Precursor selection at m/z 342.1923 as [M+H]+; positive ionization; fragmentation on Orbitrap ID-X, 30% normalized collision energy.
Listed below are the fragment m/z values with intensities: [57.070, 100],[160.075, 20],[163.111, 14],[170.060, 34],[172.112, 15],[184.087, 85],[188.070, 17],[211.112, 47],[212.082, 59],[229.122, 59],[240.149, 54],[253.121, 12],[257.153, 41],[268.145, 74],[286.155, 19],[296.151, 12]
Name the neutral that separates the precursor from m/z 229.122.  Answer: C3H7N5. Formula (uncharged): C18H23N5O2. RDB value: 10. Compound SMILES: CCOC(=O)C1=C(C)Nc2nnnn2C1c1ccc(C(C)(C)C)cc1.
